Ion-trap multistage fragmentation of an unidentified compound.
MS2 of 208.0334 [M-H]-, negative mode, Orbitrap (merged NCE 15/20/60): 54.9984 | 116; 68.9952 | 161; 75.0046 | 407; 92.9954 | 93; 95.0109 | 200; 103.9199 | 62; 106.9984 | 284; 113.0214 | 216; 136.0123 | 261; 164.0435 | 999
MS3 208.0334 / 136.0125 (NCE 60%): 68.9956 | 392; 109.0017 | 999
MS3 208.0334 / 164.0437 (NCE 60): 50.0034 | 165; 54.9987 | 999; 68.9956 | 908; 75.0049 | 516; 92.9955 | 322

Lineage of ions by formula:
C6H5F3N3O2-, minus C3H4O2 gives C3HF3N3-
C6H5F3N3O2-, minus CO2 gives C5H5F3N3-
{"formula": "C6H6F3N3O2", "smiles": "CCn1nnc(C(=O)O)c1C(F)(F)F"}
